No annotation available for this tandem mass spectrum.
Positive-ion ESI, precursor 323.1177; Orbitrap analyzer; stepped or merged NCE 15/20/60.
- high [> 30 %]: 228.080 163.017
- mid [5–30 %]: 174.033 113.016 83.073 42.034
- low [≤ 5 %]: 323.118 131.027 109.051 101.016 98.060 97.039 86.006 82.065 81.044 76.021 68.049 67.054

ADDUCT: [M+H]+
FORMULA: C14H18N4O3S
GROUPS: sulfonamide, pyridine, piperidine, imidazole
SMILES: O(c1ccncc1)C1CCCN(S(=O)(=O)c2cn(C)cn2)C1
